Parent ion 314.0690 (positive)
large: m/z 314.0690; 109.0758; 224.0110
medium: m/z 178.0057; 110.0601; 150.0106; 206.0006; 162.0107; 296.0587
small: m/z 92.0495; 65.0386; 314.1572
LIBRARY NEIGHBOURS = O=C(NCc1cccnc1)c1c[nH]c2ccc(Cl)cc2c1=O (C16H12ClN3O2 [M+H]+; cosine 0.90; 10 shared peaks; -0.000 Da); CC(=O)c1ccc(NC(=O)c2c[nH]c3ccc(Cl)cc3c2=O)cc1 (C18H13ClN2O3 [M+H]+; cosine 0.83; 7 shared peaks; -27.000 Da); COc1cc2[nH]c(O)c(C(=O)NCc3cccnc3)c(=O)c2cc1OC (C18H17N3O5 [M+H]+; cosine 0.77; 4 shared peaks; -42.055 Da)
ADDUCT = [M+H]+
FORMULA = C16H12ClN3O2
GROUPS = amide, benzene ring, pyridine, aryl chloride
SMILES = Cc1cccnc1NC(=O)c1c[nH]c2c(Cl)cccc2c1=O
INSTRUMENT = Orbitrap ID-X
COLLISION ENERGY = merged NCE 20/30/60
